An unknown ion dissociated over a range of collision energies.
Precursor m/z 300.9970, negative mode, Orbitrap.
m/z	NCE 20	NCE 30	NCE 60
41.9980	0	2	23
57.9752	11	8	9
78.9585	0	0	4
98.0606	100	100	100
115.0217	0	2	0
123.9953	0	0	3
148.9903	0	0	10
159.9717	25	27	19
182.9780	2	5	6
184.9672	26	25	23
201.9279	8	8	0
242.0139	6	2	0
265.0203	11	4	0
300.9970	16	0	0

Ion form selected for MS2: [M-H]-
Deduce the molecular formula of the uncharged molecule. C12H12Cl2N2OS
Which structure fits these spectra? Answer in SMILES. O=C(NC(=S)Nc1ccc(Cl)cc1Cl)C1CCC1
